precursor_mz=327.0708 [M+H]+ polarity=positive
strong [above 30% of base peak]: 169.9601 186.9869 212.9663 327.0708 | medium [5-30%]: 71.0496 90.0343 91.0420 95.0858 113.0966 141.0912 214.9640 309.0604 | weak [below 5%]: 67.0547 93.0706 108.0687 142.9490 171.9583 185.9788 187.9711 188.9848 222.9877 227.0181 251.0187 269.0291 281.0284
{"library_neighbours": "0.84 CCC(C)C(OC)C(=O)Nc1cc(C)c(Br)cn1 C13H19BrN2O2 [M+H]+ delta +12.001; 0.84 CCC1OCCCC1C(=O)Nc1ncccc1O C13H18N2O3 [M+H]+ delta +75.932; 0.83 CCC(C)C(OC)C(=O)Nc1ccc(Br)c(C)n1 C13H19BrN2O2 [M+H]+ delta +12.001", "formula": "C14H19BrN2O2", "fragments": "309.0604 C14H18BrN2O+; 212.9663 C7H6BrN2O+; 186.9869 C6H8BrN2+; 169.9601 C6H5BrN+; 91.0420 C6H5N+", "smiles": "CCC1OCCCC1C(=O)Nc1ncc(Br)cc1C", "instrument": "Bruker timsTOF Pro 2", "collision_energy": "20/40/60 eV combined", "ccs": "166.3"}
